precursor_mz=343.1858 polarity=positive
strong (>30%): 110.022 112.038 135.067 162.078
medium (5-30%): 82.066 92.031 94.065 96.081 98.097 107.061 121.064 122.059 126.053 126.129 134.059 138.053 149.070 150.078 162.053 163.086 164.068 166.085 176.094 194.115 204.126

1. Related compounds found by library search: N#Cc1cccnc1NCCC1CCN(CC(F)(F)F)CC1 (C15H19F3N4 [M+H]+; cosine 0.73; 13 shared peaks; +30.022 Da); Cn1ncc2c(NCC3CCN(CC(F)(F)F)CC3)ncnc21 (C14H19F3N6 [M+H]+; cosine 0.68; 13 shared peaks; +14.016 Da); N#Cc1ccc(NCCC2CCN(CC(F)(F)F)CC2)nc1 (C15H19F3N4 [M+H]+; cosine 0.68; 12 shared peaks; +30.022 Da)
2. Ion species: [M+H]+
3. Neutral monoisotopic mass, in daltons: 342.1780
4. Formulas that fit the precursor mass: C15H21F3N6 (+1.6 ppm), C17H30N2OS2 (-4.2 ppm), C14H25F3N2O4 (+5.5 ppm), C17H22N6O2 (-5.6 ppm), C14H31FN2O2S2 (-7.5 ppm); 43 CHNOPSFCl formulas within 10 ppm
5. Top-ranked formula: C15H21F3N6
6. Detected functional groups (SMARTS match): tertiary amine, piperidine, trifluoromethyl
7. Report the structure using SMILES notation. c12ccc(NCCC3CCN(CC(F)(F)F)CC3)nn1c(C)nn2
8. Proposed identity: 3-methyl-N-{2-[1-(2,2,2-trifluoroethyl)piperidin-4-yl]ethyl}-[1,2,4]triazolo[4,3-b]pyridazin-6-amine
9. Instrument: Bruker timsTOF Pro 2
10. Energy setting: 60 eV
11. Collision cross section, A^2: 177.3
